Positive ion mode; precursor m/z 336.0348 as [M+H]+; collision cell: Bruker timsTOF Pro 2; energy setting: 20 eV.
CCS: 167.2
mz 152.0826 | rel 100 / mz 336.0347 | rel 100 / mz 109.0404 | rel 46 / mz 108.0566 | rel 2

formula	C14H14BrN3O2
precursor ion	C14H15BrN3O2+
smiles	Cn1cnc(C(=O)N2CCOc3ccc(Br)cc3C2)c1
